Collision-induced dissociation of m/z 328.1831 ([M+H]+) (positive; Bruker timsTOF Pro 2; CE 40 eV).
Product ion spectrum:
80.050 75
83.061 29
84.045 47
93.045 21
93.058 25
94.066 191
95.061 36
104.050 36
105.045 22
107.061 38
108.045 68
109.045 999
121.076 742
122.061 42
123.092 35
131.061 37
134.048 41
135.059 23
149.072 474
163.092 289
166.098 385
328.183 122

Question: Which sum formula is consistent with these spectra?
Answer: C19H22FN3O
Question: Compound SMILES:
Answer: Cn1cc(C2CC2C(=O)NC2(c3ccc(F)cc3)CCCC2)cn1
